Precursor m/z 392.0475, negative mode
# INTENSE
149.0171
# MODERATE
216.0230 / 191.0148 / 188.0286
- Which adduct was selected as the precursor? [M+HCOO]-
- Candidate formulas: C16H14ClN3O2S (-0.7 ppm), C11H14ClF4N3OS (+3.1 ppm), C11H8F3N5O5 (+4.4 ppm); 54 CHNOPSFCl formulas within 5 ppm
- Molecular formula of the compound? C16H14ClN3O2S
- Write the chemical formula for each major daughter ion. 216.0230 C10H6N3OS-; 188.0286 C9H6N3S-
- In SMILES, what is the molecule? O=C(NCC(O)c1cccc(Cl)c1)c1cn[nH]c1-c1ccsc1
- Instrument: Orbitrap ID-X
- Which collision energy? 60% (normalized)
